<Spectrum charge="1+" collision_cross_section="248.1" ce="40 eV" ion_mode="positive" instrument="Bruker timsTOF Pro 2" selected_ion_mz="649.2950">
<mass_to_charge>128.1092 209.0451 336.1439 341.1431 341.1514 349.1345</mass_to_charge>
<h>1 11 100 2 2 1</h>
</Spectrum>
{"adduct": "[2M+Na]+", "neutral_mass": "313.1539", "formula": "C16H19N5O2", "fragments": "336.1439 C16H19N5NaO2+", "rdbe": "10", "smiles": "C=C(C)CN(CC)C(=O)C(=O)Nc1c[nH]nc1-c1ccccn1"}
